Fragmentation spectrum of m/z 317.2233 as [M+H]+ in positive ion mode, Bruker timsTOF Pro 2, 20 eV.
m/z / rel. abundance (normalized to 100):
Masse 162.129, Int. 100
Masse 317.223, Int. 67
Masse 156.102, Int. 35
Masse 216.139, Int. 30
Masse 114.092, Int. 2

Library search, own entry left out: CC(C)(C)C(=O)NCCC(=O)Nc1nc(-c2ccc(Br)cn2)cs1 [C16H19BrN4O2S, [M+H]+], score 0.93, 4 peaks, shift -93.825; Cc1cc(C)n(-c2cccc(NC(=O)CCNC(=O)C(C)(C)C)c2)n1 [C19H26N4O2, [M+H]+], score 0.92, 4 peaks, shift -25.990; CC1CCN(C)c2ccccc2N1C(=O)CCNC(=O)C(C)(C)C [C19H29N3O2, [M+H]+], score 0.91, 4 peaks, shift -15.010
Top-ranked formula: C19H28N2O2
Main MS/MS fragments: 216.139 C14H18NO+, 162.129 C11H16N+, 156.102 C8H14NO2+
Rings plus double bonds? 7
In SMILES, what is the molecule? c1ccccc1CC1CCCN1C(=O)CCNC(=O)C(C)(C)C
Name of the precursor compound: N-[3-(2-benzylpyrrolidin-1-yl)-3-oxopropyl]-2,2-dimethylpropanamide
